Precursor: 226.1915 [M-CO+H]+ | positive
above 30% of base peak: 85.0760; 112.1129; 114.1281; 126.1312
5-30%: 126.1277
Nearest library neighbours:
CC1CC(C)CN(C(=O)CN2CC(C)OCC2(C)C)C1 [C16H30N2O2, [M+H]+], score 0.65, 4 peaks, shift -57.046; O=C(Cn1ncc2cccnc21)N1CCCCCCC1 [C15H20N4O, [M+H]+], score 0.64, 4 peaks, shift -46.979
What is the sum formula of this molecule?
C13H23N3O2
Write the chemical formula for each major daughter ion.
114.1281 C7H16N+, 112.1129 C7H14N+, 85.0760 C4H9N2+
Structure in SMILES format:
CCC1CCN(C(=O)CN2CCNC(=O)C2)CC1
Which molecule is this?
4-[2-(4-ethylpiperidin-1-yl)-2-oxoethyl]piperazin-2-one
Instrument:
Bruker timsTOF Pro 2
Energy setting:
40 eV
CCS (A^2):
155.7
